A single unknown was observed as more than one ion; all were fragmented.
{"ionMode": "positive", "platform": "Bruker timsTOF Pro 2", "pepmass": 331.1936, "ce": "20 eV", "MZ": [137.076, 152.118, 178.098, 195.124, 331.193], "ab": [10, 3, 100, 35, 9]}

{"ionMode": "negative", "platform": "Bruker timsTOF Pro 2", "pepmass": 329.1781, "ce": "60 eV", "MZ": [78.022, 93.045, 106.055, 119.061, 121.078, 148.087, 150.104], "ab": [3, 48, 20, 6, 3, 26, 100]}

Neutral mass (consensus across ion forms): 330.1863 from 331.1936 as [M+H]+, 330.1854 from 329.1781 as [M-H]-
{"formula": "C18H23FN4O", "fragments": "from the [M-H]- precursor, 148.087 C8H10N3-; 119.061 C7H7N2-; 93.045 C5H5N2-", "smiles": "Cc1ccc(C(C)NC(=O)N2CCC(c3c[nH]cn3)CC2)cc1F"}
